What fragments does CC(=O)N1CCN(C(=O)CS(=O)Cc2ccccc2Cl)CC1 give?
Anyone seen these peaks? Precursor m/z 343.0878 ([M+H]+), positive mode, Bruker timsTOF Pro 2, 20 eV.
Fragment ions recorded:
msms = [(125.0158, 100, "C7H6Cl+"), (201.0702, 22), (218.0722, 12), (301.0779, 35, "C13H18ClN2O2S+"), (325.0774, 15, "C15H18ClN2O2S+"), (343.0881, 29, "C15H20ClN2O3S+")]
CCS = 170.0
